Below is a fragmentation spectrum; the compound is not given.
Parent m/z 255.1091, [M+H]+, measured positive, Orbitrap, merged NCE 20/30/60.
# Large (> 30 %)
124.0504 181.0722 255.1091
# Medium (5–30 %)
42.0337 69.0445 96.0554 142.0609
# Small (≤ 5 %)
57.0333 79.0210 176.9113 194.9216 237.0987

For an [M+H]+ ion, the uncharged species has mass 255.1091 - 1.0073 = 254.1018 Da.
At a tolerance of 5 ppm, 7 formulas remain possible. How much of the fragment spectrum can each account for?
C10H14N4O4 +1.3 ppm, 96%
C8H16F2N4OS +2.1 ppm, 16%
C10H22O3S2 +3.1 ppm, 56%
C11H10N8 -4.0 ppm, 13%
Preferred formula C10H14N4O4 -- +1.3 ppm, RDBE 6, strongest fragment support.
Explaining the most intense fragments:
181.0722 C7H9N4O2+, loss of C3H6O2 (methyl acetate or propionic acid)
57.0333 C3H5O+, loss of C7H10N4O3
Each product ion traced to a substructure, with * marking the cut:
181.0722 *n1cnc2c1c(=O)n(C)c(=O)n2C
Everything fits dyphylline, C10H14N4O4, SMILES Cn1c(=O)c2c(ncn2CC(O)CO)n(C)c1=O.
